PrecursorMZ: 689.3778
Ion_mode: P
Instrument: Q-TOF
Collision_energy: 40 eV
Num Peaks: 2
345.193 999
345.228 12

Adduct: [2M+H]+
Formula: C18H24N4O3
